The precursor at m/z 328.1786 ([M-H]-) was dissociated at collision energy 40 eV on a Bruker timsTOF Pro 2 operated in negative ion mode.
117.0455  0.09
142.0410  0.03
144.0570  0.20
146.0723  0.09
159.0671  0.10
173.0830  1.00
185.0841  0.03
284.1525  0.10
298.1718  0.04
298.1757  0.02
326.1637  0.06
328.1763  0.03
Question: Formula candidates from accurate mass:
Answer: C17H23N5O2 (+2.1 ppm), C10H28FN7S2 (+8.2 ppm), C12H21F2N9 (-8.9 ppm), C10H28N5O5P (+9.3 ppm); 26 CHNOPSFCl formulas within 10 ppm
Question: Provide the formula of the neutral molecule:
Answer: C17H23N5O2
Question: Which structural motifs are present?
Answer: amide; alcohol; benzene ring; piperidine; pyrimidine
Question: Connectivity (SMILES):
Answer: CNC(=O)C1CCN(c2nc(NCCO)c3ccccc3n2)CC1
